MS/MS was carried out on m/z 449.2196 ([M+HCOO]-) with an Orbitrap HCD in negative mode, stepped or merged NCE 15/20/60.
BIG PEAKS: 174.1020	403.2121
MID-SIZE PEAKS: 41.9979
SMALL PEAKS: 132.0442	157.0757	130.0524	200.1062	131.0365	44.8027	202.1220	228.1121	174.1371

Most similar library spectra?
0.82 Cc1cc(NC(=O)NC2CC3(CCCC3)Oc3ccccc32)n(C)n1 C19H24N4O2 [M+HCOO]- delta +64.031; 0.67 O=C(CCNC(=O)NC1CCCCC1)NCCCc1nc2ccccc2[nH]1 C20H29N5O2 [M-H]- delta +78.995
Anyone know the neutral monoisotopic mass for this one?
404.2212
From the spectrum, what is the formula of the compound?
C24H28N4O2
Top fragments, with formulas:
403.2121 C24H27N4O2-, 41.9979 CNO-
What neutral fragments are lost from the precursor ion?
CH2O2 (formic acid from the adduct) to 403.2121
Which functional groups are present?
amide, lactam, benzene ring, imidazole
Tentative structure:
CC(C)CC(C(=O)NCCCc1nc2ccccc2[nH]1)N1Cc2ccccc2C1=O
